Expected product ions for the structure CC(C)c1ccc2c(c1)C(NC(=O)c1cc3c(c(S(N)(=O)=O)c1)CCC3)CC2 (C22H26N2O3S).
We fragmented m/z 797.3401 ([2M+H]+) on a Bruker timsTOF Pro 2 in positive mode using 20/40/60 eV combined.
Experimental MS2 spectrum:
- mass=117.0703 rel=7 ion=C9H9+
- mass=159.1176 rel=100 ion=C12H15+
- mass=160.0766 rel=3 ion=C10H10NO+
- mass=224.0374 rel=4 ion=C10H10NO3S+
- mass=241.0650 rel=56
